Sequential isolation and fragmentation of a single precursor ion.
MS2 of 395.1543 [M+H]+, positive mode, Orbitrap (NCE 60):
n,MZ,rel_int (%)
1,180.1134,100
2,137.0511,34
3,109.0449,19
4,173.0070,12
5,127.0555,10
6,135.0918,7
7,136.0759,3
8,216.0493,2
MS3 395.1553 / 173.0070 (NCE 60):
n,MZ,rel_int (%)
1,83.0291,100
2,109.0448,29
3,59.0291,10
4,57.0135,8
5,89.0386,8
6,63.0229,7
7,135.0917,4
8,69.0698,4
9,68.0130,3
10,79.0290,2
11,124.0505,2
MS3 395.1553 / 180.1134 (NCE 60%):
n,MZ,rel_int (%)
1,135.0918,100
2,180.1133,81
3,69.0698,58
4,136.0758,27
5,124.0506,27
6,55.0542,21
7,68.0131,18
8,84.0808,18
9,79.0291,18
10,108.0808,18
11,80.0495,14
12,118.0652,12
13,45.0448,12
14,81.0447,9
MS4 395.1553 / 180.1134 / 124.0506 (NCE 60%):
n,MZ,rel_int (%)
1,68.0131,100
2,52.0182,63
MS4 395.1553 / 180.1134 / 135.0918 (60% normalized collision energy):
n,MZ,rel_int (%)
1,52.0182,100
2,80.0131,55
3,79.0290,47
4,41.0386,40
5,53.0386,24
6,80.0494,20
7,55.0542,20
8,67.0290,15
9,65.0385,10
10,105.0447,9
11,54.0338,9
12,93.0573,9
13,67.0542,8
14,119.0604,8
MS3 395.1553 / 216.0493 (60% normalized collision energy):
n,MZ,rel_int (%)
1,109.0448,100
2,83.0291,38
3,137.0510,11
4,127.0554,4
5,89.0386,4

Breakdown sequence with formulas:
C18H24FN4O3S+, minus C11H18N4O gives C7H6FO2S+
C18H24FN4O3S+, minus C9H10FNO2S gives C9H14N3O+, minus C4H8 gives C5H6N3O+
C18H24FN4O3S+, minus C9H10FNO2S gives C9H14N3O+, minus CH3NO gives C8H11N2+
C18H24FN4O3S+, minus C9H13N3O gives C9H11FNO2S+
Question: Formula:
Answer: C18H23FN4O3S
Question: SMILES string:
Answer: Cc1cc(S(=O)(=O)NCCOc2cc(N3CCCCC3)ncn2)ccc1F
